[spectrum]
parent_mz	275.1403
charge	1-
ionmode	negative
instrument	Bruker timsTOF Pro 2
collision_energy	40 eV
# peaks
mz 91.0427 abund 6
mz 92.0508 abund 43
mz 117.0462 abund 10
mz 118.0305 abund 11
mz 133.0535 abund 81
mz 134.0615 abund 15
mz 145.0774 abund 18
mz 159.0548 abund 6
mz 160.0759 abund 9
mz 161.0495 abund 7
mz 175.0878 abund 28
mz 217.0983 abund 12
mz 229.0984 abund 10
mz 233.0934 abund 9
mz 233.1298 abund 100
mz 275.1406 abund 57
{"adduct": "[M-H]-", "formula": "C15H20N2O3", "smiles": "c1(NC(C)=O)ccc(C(=O)N2C(C)COCC2C)cc1", "name": "N-[4-(3,5-dimethylmorpholine-4-carbonyl)phenyl]acetamide"}
